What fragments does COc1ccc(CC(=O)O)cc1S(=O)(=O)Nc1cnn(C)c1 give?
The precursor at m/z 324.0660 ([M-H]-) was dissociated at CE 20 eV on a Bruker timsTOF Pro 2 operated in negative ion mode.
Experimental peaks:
MZ, RelativeIntensity, Ion
168.996, 5, C7H5O3S-
249.057, 6, 
265.052, 100, 
280.076, 17, C12H14N3O3S-
Ion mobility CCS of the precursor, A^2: 175.2
